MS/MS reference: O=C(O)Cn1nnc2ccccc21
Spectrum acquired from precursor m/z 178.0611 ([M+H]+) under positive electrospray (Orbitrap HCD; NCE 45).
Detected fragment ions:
**big peaks [over 30%]** 86.0033 / 95.0489 / 120.0554
**mid-size peaks [5 to 30%]** 65.0383 / 77.0382 / 91.0414 / 92.0492 / 104.0492 / 105.0444 / 178.0612
